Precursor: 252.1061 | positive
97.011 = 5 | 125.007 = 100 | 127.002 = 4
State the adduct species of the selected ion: [M+H-H2O]+. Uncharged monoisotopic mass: 269.1086. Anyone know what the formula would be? C13H19NO3S. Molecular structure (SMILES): Cc1ccsc1C(=O)NC(C)(C)C(C)(C)C(=O)O. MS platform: Bruker timsTOF Pro 2. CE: 40 eV. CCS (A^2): 153.4.
